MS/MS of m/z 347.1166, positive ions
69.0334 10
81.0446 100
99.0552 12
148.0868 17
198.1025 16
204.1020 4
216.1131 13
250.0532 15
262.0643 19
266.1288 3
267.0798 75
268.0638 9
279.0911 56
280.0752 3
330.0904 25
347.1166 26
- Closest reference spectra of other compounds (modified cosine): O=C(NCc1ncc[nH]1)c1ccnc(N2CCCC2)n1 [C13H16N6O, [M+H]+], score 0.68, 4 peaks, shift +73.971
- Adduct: [M+H]+
- What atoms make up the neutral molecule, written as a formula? C16H18N4O3S
- Formula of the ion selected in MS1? C16H19N4O3S+
- Label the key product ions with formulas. 279.0911 C12H15N4O2S+, 267.0798 C12H15N2O3S+, 81.0446 C4H5N2+
- Assigned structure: O=C(C1CC1)N1CCc2ccc(S(=O)(=O)NCc3ccn[nH]3)cc21
- MS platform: Orbitrap ID-X
- Energy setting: NCE 20
